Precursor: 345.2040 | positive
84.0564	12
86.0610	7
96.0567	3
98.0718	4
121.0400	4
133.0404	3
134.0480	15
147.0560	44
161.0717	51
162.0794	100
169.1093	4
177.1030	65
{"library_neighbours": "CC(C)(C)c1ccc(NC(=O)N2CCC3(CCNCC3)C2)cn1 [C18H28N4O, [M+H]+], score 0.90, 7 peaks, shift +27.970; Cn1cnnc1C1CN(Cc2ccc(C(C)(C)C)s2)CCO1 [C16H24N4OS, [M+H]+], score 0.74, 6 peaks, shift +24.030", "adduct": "[M+H]+", "neutral_mass": "344.1961", "formula": "C17H24N6O2", "fragments": "177.1030 C10H13N2O+; 162.0794 C7H8N5+; 161.0717 C9H9N2O+; 147.0560 C8H7N2O+; 134.0480 C5H4N5+; 98.0718 C4H8N3+; 86.0610 C4H8NO+; 84.0564 C3H6N3+", "smiles": "CC(C)(C)c1ccc(NC(=O)N2CCOC(c3nncn3C)C2)cn1", "instrument": "Bruker timsTOF Pro 2", "collision_energy": "60 eV", "ccs": "185.2"}
